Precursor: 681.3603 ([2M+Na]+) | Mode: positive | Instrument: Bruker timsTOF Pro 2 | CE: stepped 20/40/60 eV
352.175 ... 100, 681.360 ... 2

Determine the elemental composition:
C17H23N5O2
Annotate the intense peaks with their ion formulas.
352.175 C17H23N5NaO2+
